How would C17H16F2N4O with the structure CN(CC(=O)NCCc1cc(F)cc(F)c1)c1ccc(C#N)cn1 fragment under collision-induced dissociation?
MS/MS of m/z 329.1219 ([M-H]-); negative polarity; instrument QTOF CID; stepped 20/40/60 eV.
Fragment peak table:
- major (>30%): 103.0307; 107.0309; 127.0369; 146.0723; 329.1224
- moderate (5-30%): 87.0243; 131.0498; 157.0282; 172.0513; 189.0779
- minor (<5%): 182.0413
CCS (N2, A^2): 177.7
